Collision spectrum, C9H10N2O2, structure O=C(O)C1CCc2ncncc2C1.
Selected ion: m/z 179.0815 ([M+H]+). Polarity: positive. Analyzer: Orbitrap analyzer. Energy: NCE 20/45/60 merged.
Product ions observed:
179.082 , 100 "C9H11N2O2+"
133.076 , 52 "C8H9N2+"
79.054 , 15
131.061 , 14 "C8H7N2+"
106.065 , 10 "C7H8N+"
107.061 , 7 "C6H7N2+"
119.061 , 5 "C7H7N2+"
118.053 , 4 "C7H6N2+"
80.050 , 4
95.049 , 4
104.050 , 2 "C7H6N+"
